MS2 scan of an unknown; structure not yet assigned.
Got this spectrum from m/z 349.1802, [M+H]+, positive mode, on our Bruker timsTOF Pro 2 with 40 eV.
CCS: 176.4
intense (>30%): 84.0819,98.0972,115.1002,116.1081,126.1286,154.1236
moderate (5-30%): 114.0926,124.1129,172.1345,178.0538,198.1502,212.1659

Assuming [M+H]+, what neutral mass results? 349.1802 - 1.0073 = 348.1729 Da.
formula_candidates=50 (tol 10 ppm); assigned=C15H28N2O5S; error=+3.0 ppm; rdbe=3
Annotated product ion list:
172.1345 C9H18NO2+, loss of C6H11NO3S
154.1236 C9H16NO+, loss of C6H13NO4S
126.1286 C8H16N+, loss of C7H13NO5S
124.1129 C8H14N+, loss of C7H15NO5S
116.1081 C6H14NO+, loss of C9H15NO4S
115.1002 C6H13NO+, loss of C9H16NO4S
114.0926 C6H12NO+, loss of C9H17NO4S
98.0972 C6H12N+, loss of C9H17NO5S
84.0819 C5H10N+, loss of C10H19NO5S; tetrahydropyridinium (piperidine type)
Taken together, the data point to CC1(C)CN(S(=O)(=O)N2CCCC(C(C)(C)C(=O)O)C2)CCO1 (C15H28N2O5S).
